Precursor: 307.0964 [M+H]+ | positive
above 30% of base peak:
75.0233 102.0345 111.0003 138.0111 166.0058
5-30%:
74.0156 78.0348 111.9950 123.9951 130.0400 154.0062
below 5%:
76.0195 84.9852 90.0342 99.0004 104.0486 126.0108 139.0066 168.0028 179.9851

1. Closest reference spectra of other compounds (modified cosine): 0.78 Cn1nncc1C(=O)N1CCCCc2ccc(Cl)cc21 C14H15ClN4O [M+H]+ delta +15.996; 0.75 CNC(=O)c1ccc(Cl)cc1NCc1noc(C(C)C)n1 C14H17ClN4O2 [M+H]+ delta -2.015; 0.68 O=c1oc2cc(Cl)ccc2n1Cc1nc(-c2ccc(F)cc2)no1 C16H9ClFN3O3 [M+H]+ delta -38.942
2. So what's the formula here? C14H15ClN4O2
3. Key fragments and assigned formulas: 166.0058 C8H5ClNO+; 154.0062 C7H5ClNO+; 138.0111 C7H5ClN+; 123.9951 C6H3ClN+; 111.0003 C6H4Cl+; 102.0345 C7H4N+; 75.0233 C6H3+; 74.0156 C6H2+
4. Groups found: amide; aniline nitrogen; benzene ring; aryl chloride
5. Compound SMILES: Cc1noc(CNc2ccc(C(=O)NC3CC3)c(Cl)c2)n1
6. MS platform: Bruker timsTOF Pro 2
7. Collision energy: 60 eV
